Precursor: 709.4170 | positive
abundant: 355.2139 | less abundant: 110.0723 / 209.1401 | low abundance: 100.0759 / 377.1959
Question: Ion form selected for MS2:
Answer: [2M+H]+
Question: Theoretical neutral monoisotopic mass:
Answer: 354.2056
Question: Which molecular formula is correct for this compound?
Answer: C20H26N4O2
Question: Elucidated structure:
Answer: COC1CC(c2nnc3n2CCC3)N(C(=O)Cc2cc(C)ccc2C)C1
Question: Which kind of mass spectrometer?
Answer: Bruker timsTOF Pro 2
Question: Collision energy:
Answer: stepped 20/40/60 eV
Question: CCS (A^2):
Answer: 263.3
